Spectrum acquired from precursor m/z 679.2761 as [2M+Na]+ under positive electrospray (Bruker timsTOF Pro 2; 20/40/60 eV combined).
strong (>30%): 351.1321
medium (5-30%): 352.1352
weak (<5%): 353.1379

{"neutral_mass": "328.1423", "formula": "C18H20N2O4", "precursor_ion": "C36H40N4NaO8+", "fragments": "351.1321 C18H20N2NaO4+", "groups": "ester; amide; benzene ring", "name": "(cyclopentylcarbamoyl)methyl 2-methyl-5-phenyl-1,3-oxazole-4-carboxylate", "smiles": "Cc1nc(C(=O)OCC(=O)NC2CCCC2)c(-c2ccccc2)o1"}
